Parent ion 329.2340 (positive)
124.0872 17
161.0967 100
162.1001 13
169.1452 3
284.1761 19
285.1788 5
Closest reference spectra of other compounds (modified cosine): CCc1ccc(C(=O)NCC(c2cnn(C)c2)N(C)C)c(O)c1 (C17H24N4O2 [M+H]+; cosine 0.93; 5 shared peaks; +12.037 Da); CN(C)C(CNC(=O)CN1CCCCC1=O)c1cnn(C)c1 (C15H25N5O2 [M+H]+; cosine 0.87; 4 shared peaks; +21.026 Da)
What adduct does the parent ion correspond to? [M+H]+
Formula: C19H28N4O
Assign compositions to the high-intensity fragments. 284.1761 C17H22N3O+, 161.0967 C11H13O+, 124.0872 C6H10N3+
What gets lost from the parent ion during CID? C2H7N (dimethylamine or ethylamine) to 284.1761
SMILES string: Cc1ccc2c(c1)OCCCC2NCC(c1cnn(C)c1)N(C)C
MS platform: Bruker timsTOF Pro 2
Which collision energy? 20 eV
Collision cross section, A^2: 178.9
